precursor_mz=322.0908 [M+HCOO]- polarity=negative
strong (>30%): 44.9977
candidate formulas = C12H14F3NO3 (+0.1 ppm), C8H13F2N7S (+1.7 ppm), C7H15ClF3N5O (+3.2 ppm); 13 CHNOPSFCl formulas within 5 ppm
formula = C12H14F3NO3
precursor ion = C13H15F3NO5-
smiles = CN(CC(O)CO)C(=O)c1ccc(C(F)F)c(F)c1
instrument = Orbitrap ID-X
collision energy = NCE 60%
